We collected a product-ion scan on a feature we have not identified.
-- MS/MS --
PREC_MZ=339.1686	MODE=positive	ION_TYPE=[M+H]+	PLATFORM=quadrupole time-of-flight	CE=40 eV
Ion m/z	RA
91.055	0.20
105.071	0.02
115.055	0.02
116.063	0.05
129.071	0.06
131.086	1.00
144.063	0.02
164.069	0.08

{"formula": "C18H21F3N2O", "smiles": "Cc1ccccc1C1(C(=O)NCC23CNCC2(C(F)(F)F)C3)CC1"}
